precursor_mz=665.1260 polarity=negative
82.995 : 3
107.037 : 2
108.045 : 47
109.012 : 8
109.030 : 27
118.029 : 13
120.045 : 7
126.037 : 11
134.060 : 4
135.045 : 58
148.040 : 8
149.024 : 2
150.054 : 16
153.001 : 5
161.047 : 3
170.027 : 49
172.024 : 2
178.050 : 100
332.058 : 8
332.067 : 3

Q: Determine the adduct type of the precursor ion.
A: [2M-H]-
Q: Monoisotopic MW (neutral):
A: 333.0671
Q: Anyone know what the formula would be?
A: C16H15NO5S
Q: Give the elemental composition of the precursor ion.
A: C32H29N2O10S2-
Q: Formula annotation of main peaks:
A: 178.050 C9H8NO3-, 170.027 C7H8NO2S-, 148.040 C8H6NO2-, 135.045 C8H7O2-, 120.045 C7H6NO-, 118.029 C7H4NO-, 109.030 C6H5O2-, 109.012 C6H5S-
Q: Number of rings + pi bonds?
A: 10
Q: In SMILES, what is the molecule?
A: O=C(O)CC(NC(=O)C1COc2ccccc2O1)c1cccs1
Q: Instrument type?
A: Bruker timsTOF Pro 2
Q: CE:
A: 60 eV
